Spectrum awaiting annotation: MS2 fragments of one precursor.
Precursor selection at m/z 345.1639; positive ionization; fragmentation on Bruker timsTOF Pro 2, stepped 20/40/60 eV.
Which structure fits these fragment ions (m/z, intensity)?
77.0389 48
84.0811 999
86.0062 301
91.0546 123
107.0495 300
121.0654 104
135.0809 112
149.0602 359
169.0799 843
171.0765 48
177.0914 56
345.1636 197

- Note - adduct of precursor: [M+H]+
- Neutral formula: C19H24N2O2S
- Name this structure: 3-(2-ethoxyphenyl)-1-[2-(1,3-thiazol-2-yl)piperidin-1-yl]propan-1-one
- Structure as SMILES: CCOc1ccccc1CCC(=O)N1CCCCC1c1nccs1
